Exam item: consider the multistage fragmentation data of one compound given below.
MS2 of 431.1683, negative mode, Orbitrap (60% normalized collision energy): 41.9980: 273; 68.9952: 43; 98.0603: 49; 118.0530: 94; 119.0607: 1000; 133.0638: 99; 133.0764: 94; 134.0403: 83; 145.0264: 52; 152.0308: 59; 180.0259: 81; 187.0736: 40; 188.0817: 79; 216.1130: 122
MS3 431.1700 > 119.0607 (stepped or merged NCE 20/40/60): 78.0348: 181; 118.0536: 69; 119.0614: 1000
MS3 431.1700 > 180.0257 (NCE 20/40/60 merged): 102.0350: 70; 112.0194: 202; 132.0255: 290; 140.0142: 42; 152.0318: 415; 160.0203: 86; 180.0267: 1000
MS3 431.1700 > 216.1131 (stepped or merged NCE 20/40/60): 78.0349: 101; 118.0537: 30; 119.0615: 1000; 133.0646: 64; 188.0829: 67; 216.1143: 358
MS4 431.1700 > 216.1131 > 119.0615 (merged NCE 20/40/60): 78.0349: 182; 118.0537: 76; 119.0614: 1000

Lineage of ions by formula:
C22H22F3N4O2- -(C15H15F3N2O2)-> C7H7N2-
In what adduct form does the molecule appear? [M-H]-
Which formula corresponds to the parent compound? C22H23F3N4O2
Which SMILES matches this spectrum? C1CC(c2nnc(-c3cc(C)n(CC(=O)NCc4ccccc4C(F)(F)F)c3C)o2)C1
